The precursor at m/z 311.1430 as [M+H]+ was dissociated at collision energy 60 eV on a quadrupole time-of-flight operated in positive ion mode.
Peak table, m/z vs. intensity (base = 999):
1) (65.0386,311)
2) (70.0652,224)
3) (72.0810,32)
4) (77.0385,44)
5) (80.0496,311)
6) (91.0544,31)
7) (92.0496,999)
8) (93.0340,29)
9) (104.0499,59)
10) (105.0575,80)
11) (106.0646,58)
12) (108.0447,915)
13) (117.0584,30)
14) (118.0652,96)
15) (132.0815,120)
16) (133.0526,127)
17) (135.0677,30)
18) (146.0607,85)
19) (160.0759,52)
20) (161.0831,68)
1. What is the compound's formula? C15H22N2O3S
2. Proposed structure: CC(C)CC(=O)Nc1ccc(S(=O)(=O)N2CCCC2)cc1
